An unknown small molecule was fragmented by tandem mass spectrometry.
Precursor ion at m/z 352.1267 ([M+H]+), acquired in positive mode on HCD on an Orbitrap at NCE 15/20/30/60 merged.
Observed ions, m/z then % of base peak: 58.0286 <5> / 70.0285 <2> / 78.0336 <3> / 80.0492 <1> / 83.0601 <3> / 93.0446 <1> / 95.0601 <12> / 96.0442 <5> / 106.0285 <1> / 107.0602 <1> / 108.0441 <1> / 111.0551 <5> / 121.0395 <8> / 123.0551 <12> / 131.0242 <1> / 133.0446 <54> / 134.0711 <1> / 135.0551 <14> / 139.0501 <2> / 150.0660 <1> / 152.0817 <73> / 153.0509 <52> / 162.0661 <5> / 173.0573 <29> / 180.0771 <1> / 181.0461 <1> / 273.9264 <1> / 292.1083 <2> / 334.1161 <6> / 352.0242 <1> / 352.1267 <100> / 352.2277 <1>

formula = C17H16F3N3O2
groups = amide, benzene ring, pyridine, trifluoromethyl
smiles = CNC(=O)c1ccc(NC(=O)C(C)c2ccc(C(F)(F)F)cc2)nc1
name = N-methyl-6-{2-[4-(trifluoromethyl)phenyl]propanamido}pyridine-3-carboxamide
